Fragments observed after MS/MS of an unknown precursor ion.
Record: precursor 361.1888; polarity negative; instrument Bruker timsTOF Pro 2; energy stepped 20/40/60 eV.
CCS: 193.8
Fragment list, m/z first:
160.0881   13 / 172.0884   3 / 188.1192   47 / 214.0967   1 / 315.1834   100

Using [M+HCOO]-, the arithmetic 361.1888 - 44.9982 gives 316.1906 Da for M.
Elemental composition C17H24N4O2 (+2.1 ppm, RDBE 8), picked from 18 formulas within 10 ppm.
Proposed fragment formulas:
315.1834 C17H23N4O2-, loss of formic acid from the adduct (CH2O2)
188.1192 C11H14N3-, loss of C7H11NO4
160.0881 C9H10N3-, loss of C9H15NO4
Annotated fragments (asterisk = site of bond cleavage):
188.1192 *CCc1c(C)nc2cc(C)nn2c1C
160.0881 *c1c(C)nc2cc(C)nn2c1C
The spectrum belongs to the C17H24N4O2 compound Cc1c(CCC(=O)NCC(O)C2CC2)c(C)nc2cc(C)nn12.
